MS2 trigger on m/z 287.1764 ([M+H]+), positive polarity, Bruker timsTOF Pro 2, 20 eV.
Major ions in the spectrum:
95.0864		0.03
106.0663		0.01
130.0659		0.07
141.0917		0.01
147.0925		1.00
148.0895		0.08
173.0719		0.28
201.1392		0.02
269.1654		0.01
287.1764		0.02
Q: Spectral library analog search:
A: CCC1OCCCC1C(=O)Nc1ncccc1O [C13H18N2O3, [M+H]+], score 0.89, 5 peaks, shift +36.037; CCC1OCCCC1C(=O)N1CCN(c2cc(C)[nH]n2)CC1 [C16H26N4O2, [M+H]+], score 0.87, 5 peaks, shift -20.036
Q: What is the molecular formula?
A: C17H22N2O2
Q: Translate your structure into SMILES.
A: CC(C)C1OCCC1c1nc(CCc2ccccc2)no1
Q: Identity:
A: 3-(2-phenylethyl)-5-[2-(propan-2-yl)oxolan-3-yl]-1,2,4-oxadiazole
